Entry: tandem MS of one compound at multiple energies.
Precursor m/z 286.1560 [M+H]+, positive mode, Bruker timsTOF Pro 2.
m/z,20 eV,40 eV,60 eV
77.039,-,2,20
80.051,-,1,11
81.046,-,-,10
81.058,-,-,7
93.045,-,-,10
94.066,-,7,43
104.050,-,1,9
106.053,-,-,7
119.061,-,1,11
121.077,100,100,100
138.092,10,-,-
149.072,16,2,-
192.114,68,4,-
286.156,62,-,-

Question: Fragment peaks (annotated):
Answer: 192.114 C10H14N3O+; 149.072 C8H9N2O+; 121.077 C7H9N2+; 119.061 C7H7N2+; 94.066 C6H8N+; 80.051 C5H6N+; 77.039 C6H5+
Question: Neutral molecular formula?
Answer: C16H19N3O2
Question: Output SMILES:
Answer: O=C(NCCOc1ccccc1)C1CCCc2[nH]ncc21
